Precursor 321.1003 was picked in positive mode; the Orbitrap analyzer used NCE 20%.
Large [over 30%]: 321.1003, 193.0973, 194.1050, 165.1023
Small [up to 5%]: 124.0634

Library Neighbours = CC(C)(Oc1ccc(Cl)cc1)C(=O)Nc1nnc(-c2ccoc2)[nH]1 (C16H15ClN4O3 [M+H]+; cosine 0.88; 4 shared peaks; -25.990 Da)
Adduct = [M+H]+
Formula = C16H17ClN2O3
Rdbe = 9
Smiles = COc1ccc(NC(=O)C(C)(C)Oc2ccc(Cl)cc2)cn1
